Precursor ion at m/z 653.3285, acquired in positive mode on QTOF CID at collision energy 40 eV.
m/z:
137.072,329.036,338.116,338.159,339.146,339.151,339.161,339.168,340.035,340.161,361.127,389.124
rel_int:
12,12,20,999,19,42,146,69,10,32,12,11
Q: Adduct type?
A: [2M+Na]+
Q: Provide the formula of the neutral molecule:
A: C16H21N5O2
Q: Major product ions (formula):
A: 338.159 C16H21N5NaO2+
Q: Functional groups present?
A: amide; pyrrolidine; pyrazole
Q: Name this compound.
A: 1-[2-(5-cyclopropyl-1,2,4-oxadiazol-3-yl)pyrrolidin-1-yl]-4-(1H-pyrazol-1-yl)butan-1-one
Q: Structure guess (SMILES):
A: O=C(CCCn1cccn1)N1CCCC1c1noc(C2CC2)n1
